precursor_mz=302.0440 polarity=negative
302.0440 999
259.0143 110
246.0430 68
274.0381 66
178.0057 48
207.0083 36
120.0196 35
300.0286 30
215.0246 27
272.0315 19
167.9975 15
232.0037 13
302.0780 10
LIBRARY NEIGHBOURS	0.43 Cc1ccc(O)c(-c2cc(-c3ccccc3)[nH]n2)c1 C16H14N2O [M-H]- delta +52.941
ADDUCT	[M-H]-
CANDIDATE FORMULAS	C11H11F6NS (-1.2 ppm), C7H10F4N5O2P (+1.5 ppm), C13H10ClN5O2 (-3.4 ppm); 32 CHNOPSFCl formulas within 5 ppm
FORMULA	C13H10ClN5O2
SMILES	c1cc(C(=O)Cn2cnc3c(nnn3C)c2=O)ccc1Cl
INSTRUMENT	Orbitrap ID-X
COLLISION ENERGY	NCE 20%
